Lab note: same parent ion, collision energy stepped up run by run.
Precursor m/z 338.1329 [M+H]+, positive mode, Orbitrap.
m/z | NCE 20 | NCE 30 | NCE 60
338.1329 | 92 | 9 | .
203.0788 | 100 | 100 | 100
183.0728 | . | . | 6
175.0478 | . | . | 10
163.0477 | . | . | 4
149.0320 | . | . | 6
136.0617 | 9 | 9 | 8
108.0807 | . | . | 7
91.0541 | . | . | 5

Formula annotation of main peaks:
203.0788 C9H10F3N2+
Formula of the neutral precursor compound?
C14H14F3N7
Structure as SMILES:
FC(F)(F)c1nc(CNc2ncnc3nc[nH]c23)c2n1CCCC2
